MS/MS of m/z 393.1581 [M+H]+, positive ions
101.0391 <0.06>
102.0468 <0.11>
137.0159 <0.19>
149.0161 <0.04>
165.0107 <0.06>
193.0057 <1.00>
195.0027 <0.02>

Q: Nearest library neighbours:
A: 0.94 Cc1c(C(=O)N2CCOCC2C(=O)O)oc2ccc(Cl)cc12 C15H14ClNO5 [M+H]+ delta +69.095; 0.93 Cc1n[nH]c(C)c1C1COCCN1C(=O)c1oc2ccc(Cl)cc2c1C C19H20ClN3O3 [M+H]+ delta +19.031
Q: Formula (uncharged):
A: C20H25ClN2O4
Q: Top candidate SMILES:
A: Cc1c(C(=O)N2CCC(O)(CN3CCOCC3)CC2)oc2ccc(Cl)cc12
Q: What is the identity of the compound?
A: 1-(5-chloro-3-methyl-1-benzofuran-2-carbonyl)-4-[(morpholin-4-yl)methyl]piperidin-4-ol
Q: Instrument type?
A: Bruker timsTOF Pro 2
Q: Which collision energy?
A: 60 eV
Q: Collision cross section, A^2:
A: 195.9
